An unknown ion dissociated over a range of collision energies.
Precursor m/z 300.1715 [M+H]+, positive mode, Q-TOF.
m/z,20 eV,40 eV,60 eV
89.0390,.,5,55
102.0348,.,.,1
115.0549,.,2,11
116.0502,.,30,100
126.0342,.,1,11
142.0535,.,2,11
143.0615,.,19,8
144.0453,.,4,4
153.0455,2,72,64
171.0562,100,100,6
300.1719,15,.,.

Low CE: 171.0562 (C10H7N2O+) most intense. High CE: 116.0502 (C8H6N+) most intense.
Fragments	171.0562 C10H7N2O+; 153.0455 C10H5N2+; 143.0615 C9H7N2+; 142.0535 C9H6N2+; 126.0342 C9H4N+; 116.0502 C8H6N+; 89.0390 C7H5+
Formula	C17H21N3O2
Name	2-ethyl-4-[2-(1H-pyrazol-4-yl)benzoyl]-1,4-oxazepane
Smiles	CCC1CN(C(=O)c2ccccc2-c2cn[nH]c2)CCCO1
